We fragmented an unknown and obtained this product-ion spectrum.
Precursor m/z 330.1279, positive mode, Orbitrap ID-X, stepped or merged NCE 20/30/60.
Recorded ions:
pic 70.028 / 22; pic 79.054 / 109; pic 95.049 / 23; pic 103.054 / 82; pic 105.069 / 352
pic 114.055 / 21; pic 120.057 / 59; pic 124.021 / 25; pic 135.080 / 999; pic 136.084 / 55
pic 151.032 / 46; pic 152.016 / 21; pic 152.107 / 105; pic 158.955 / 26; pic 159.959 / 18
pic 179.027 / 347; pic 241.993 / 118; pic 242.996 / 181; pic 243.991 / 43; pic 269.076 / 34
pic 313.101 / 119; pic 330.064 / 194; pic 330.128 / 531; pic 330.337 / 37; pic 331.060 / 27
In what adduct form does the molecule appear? [M+NH4]+
Monoisotopic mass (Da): 312.0932
Peak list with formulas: 313.101 C17H17N2O2S+, 79.054 C6H7+
Formula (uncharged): C17H16N2O2S
RDBE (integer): 11
Translate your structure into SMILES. c1cc(-c2cccs2)oc1CNC(=O)Nc1ccccc1C
